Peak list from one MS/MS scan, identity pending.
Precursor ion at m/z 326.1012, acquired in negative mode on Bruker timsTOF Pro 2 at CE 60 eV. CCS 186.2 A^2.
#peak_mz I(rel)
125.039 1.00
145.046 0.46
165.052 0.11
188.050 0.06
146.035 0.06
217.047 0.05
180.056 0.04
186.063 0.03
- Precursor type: [M-H]-
- Assigned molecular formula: C16H16F3NO3
- What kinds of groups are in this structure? carboxylic acid, amide, benzene ring, pyrrolidine, trifluoromethyl
- Identify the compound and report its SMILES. O=C(O)C1CCN(C(=O)C2CC2c2ccc(C(F)(F)F)cc2)C1
